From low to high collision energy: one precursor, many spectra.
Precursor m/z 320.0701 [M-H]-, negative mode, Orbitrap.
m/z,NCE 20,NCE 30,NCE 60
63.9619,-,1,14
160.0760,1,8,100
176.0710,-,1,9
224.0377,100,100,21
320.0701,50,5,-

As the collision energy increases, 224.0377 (C10H10NO3S-) gives way to 160.0760 (C10H10NO-) as the dominant ion.
FRAGMENTS	224.0377 C10H10NO3S-; 160.0760 C10H10NO-; 63.9619 O2S-
FORMULA	C14H15N3O4S
SMILES	Cc1cc(NS(=O)(=O)c2ccc(N3CCCC3=O)cc2)no1
